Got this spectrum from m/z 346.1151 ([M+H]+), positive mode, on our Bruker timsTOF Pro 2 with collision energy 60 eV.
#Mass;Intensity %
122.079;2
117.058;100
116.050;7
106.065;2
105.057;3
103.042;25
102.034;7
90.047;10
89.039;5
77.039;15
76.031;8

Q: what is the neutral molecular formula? C13H17F2N5O2S
Which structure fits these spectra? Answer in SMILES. CCCN(CC(F)F)S(=O)(=O)c1cccc(-c2nnnn2C)c1
